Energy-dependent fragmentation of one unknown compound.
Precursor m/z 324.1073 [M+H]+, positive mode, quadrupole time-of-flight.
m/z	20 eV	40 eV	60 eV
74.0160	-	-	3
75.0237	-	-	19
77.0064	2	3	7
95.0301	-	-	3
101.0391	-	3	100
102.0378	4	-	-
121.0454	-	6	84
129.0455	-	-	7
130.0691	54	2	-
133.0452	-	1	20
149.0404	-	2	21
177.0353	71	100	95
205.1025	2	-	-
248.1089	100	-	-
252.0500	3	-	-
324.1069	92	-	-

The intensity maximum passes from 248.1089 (C14H15FNO2+) at low energy to 101.0391 (C8H5+) at high energy.
1. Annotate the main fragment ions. 248.1089 C14H15FNO2+; 177.0353 C10H6FO2+; 149.0404 C9H6FO+; 133.0452 C9H6F+; 130.0691 C6H12NS+; 121.0454 C8H6F+; 101.0391 C8H5+
2. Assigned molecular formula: C16H18FNO3S
3. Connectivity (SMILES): Cc1c(C(=O)N2CCS(=O)C(C)(C)C2)oc2ccc(F)cc12
